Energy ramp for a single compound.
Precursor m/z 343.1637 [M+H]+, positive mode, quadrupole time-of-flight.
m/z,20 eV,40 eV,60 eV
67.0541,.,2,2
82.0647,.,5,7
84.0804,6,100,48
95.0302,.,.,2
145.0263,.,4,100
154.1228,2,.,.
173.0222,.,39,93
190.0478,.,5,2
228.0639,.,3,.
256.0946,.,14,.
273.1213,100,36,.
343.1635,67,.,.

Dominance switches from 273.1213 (C13H16F3N2O+) to 145.0263 (C7H4F3+) across the collision energy range.
FRAGMENTS	273.1213 C13H16F3N2O+; 256.0946 C13H13F3NO+; 173.0222 C8H4F3O+; 145.0263 C7H4F3+; 84.0804 C5H10N+
FORMULA	C17H21F3N2O2
SMILES	C(=O)(C(C)C)N1CCC(NC(=O)c2ccc(C(F)(F)F)cc2)CC1
NAME	N-[1-(2-methylpropanoyl)piperidin-4-yl]-4-(trifluoromethyl)benzamide
